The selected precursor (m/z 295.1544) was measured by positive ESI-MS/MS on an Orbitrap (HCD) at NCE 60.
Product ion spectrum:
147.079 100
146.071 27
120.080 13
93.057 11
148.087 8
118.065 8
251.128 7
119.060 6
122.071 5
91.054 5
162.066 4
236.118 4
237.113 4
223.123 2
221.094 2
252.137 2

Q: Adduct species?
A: [M+H]+
Q: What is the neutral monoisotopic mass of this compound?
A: 294.1481
Q: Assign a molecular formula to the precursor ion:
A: C17H19N4O+
Q: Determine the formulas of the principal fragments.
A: 148.087 C8H10N3+, 147.079 C8H9N3+, 146.071 C8H8N3+, 120.080 C8H10N+, 118.065 C8H8N+
Q: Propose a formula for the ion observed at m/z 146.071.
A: C8H8N3+
Q: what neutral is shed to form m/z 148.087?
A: C9H9NO
Q: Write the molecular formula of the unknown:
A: C17H18N4O
Q: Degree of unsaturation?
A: 11
Q: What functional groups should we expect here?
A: amide; benzene ring; pyridine; pyrazole
Q: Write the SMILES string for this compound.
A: Cc1cccc(N(C)C(=O)c2cc(C)nc3n[nH]c(C)c23)c1
